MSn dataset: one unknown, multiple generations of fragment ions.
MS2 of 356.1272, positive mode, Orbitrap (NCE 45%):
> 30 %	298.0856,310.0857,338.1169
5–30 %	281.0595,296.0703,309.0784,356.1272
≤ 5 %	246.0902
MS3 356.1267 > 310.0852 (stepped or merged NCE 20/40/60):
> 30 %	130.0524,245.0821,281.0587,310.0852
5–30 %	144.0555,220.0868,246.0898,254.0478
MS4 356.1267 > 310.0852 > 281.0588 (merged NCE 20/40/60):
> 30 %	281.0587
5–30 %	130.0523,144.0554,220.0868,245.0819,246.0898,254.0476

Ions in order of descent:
C18H19ClN5O+ -(C2H6O)-> C16H13ClN5+ -(CH3N)-> C15H10ClN4+
What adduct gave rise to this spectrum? [M+H]+
Give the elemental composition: C18H18ClN5O
Proposed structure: OCCCNc1cc(-c2ccnc(Nc3cccc(Cl)c3)n2)ccn1
